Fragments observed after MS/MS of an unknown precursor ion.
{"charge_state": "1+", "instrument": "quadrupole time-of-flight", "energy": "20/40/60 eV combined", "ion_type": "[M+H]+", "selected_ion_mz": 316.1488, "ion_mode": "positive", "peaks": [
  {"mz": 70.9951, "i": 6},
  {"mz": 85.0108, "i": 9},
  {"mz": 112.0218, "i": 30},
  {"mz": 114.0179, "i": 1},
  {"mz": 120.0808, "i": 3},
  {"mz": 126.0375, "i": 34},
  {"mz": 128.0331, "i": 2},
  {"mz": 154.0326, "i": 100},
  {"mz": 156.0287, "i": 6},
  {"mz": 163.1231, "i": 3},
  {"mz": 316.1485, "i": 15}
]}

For [M+H]+ the neutral molecule weighs 316.1488 - 1.0073 = 315.1415.
Mass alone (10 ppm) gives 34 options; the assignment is C17H21N3OS, error +3.1 ppm, RDBE 9.
Annotated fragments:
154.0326 C7H8NOS+, loss of C10H14N2
126.0375 C6H8NS+, loss of C11H14N2O
112.0218 C5H6NS+, loss of C12H16N2O
Explained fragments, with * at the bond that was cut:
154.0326 *C(=O)CCc1csc(C)n1
126.0375 *CCc1csc(C)n1
112.0218 *Cc1csc(C)n1
Identified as Cc1nc(CCC(=O)N2CCN(c3ccccc3)CC2)cs1 (molecular formula C17H21N3OS).
